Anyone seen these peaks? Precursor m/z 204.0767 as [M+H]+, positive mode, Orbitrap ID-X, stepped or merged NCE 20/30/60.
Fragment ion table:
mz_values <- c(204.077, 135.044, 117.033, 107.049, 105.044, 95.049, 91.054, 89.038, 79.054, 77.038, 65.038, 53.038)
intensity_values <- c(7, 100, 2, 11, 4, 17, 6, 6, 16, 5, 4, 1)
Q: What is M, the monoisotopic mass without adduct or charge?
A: 203.0695
Q: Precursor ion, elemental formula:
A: C10H10N3O2+
Q: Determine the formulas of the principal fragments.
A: 135.044 C8H7O2+; 95.049 C6H7O+; 79.054 C6H7+
Q: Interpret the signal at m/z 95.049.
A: C6H7O+
Q: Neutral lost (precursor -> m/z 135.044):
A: C2H3N3
Q: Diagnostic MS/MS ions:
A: 91.054 = benzyl/tropylium, 77.038 = phenyl
Q: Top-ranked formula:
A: C10H9N3O2
Q: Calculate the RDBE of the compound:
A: 8
Q: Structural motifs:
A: carboxylic acid, benzene ring
Q: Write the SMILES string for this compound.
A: O=C(O)c1cccc(Cn2ccnn2)c1
